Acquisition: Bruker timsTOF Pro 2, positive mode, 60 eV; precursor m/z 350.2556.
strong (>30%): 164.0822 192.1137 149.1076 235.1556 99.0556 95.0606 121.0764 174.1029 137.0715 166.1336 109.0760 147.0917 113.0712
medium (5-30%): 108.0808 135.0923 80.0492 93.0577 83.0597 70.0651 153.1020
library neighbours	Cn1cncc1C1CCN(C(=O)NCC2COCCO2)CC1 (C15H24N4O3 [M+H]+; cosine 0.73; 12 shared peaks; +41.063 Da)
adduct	[M+H]+
candidate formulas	C18H31N5O2 (+1.6 ppm), C15H32FN5O3 (-1.7 ppm), C17H35NO6 (+5.4 ppm); 12 CHNOPSFCl formulas within 10 ppm
formula	C18H31N5O2
precursor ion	C18H32N5O2+
fragments	235.1556 C12H19N4O+, 192.1137 C10H14N3O+, 174.1029 C10H12N3+, 164.0822 C8H10N3O+, 149.1076 C9H13N2+, 121.0764 C7H9N2+, 99.0556 C4H7N2O+, 95.0606 C5H7N2+
rdbe	6
name	N-[2-(3,3-dimethylmorpholin-4-yl)ethyl]-4-(1-methyl-1H-imidazol-5-yl)piperidine-1-carboxamide
smiles	Cn1cncc1C1CCN(C(=O)NCCN2CCOCC2(C)C)CC1
